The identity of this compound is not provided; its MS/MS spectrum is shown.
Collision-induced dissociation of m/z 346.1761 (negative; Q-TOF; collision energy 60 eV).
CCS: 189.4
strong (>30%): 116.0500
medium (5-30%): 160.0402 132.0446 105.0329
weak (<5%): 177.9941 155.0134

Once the [M-H]- adduct is accounted for, M = 346.1761 + 1.0073 = 347.1834 Da.
35 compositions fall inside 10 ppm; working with C18H25N3O4 (-3.3 ppm; RDBE 8).
Main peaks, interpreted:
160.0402 C9H6NO2-, loss of C9H18N2O2
132.0446 C8H6NO-, loss of C10H18N2O3
116.0500 C8H6N-, loss of C10H18N2O4
105.0329 C7H5O-, loss of C11H19N3O3
Confirmed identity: 2-methylpropyl 4-[2-(phenylformamido)acetyl]piperazine-1-carboxylate, C18H25N3O4, CC(C)COC(=O)N1CCN(C(=O)CNC(=O)c2ccccc2)CC1
